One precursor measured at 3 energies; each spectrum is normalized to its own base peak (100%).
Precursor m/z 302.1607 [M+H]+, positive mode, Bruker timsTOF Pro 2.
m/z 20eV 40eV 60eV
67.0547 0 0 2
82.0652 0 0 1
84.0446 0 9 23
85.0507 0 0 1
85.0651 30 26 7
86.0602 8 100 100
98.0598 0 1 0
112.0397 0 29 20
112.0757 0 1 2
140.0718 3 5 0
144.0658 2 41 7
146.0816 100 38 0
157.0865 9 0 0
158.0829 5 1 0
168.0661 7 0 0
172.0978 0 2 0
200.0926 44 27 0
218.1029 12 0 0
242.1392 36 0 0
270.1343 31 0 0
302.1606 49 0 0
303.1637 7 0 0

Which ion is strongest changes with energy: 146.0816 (C6H12NO3+) at the low end, 86.0602 (C4H8NO+) at the high end.
- Write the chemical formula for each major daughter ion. 270.1343 C13H20NO5+, 242.1392 C12H20NO4+, 218.1029 C9H16NO5+, 200.0926 C9H14NO4+, 146.0816 C6H12NO3+, 144.0658 C6H10NO3+, 112.0397 C5H6NO2+, 86.0602 C4H8NO+
- Which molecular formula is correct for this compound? C14H23NO6
- Proposed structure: COC(=O)C1COCCN1C(=O)CCOCC1CCCO1
- Identified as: methyl 4-{3-[(oxolan-2-yl)methoxy]propanoyl}morpholine-3-carboxylate
